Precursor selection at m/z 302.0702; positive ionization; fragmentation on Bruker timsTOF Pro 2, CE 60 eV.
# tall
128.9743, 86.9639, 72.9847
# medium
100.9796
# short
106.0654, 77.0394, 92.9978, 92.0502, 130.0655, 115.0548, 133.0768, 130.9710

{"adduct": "[M+H]+", "formula": "C15H12ClN3O2", "rdbe": "11", "smiles": "Cc1cc(NC(=O)c2ccoc2Cl)n(-c2ccccc2)n1", "name": "2-chloro-N-(3-methyl-1-phenyl-1H-pyrazol-5-yl)furan-3-carboxamide"}
